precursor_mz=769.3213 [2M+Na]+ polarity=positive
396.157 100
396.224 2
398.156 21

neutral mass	373.1669
formula	C19H24ClN5O
instrument	Bruker timsTOF Pro 2
collision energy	40 eV
ccs	269.7
